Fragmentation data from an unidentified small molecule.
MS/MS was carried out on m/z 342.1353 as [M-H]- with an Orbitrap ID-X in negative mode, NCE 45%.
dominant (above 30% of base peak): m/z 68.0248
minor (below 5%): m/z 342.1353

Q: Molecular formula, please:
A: C20H17N5O
Q: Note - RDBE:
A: 15
Q: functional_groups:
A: amide, benzene ring, pyridine
Q: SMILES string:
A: c1c(-c2ccc(CC)cc2)nc2ccccc2c1C(=O)Nn1cnnc1
